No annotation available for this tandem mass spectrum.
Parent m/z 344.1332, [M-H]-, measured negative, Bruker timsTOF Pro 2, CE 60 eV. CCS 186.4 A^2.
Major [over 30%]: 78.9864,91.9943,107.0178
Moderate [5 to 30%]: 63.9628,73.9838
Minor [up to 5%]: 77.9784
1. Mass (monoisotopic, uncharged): 345.1399
2. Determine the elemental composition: C19H23NO3S
3. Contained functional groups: amide, benzene ring
4. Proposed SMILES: CC(C(=O)NC(CCc1ccccc1)c1ccccc1)S(C)(=O)=O
